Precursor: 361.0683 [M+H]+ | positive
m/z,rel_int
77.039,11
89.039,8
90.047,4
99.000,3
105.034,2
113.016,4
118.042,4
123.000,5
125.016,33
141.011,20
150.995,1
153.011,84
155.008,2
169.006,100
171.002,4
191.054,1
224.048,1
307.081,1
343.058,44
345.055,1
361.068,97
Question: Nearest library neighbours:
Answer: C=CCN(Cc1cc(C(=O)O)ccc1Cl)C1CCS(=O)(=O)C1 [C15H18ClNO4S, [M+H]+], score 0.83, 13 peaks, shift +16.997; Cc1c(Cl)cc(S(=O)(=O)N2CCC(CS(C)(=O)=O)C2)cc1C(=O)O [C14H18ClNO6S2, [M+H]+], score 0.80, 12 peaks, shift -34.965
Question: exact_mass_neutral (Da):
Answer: 360.0601
Question: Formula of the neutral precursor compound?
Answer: C14H12ClF3N4O2
Question: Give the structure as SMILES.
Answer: O=C(O)c1ccc(Cl)c(CN2CCn3c(nnc3C(F)(F)F)C2)c1
Question: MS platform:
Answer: Bruker timsTOF Pro 2
Question: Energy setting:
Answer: stepped 20/40/60 eV
Question: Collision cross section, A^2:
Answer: 168.5
